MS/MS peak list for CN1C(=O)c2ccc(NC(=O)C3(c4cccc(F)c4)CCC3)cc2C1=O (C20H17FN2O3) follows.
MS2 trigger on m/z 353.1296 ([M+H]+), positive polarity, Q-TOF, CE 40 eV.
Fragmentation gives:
m/z 135.0607, h 100, assignment C9H8F+
m/z 149.0764, h 62, assignment C10H10F+
m/z 121.0452, h 45, assignment C8H6F+
m/z 109.0452, h 34, assignment C7H6F+
m/z 307.0893, h 20, assignment C18H12FN2O2+
m/z 177.0670, h 16
m/z 115.0547, h 13, assignment C9H7+
m/z 297.1028, h 13
m/z 222.0721, h 12, assignment C15H9FN+
m/z 133.0447, h 8, assignment C9H6F+
m/z 268.0763, h 7, assignment C16H11FNO2+
m/z 134.0531, h 6, assignment C9H7F+
m/z 250.0677, h 5, assignment C16H9FNO+
m/z 147.0601, h 5, assignment C10H8F+
m/z 325.0988, h 5, assignment C18H14FN2O3+
m/z 129.0702, h 4, assignment C10H9+
